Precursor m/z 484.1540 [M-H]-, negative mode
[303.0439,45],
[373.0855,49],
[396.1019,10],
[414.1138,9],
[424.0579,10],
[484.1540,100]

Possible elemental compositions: C23H22F3N7S (+0.7 ppm), C19H27F4N3O5S (+1.1 ppm), C15H35ClF2N5O2PS2 (-2.8 ppm), C24H25ClFN5O3 (-3.5 ppm); 158 CHNOPSFCl formulas within 5 ppm
Which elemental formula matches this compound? C24H25ClFN5O3
Can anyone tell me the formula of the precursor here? C24H24ClFN5O3-
Main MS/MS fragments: 414.1138 C20H18ClFN5O2-, 373.0855 C21H14ClN4O-
What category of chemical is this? Diazanaphthalenes / Benzodiazines
What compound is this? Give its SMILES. CN(C)CC=CC(=O)Nc1cc2c(Nc3ccc(F)c(Cl)c3)ncnc2cc1OC1CCOC1
Known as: Afatinib
Instrument: Orbitrap ID-X
Energy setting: 20% (normalized)
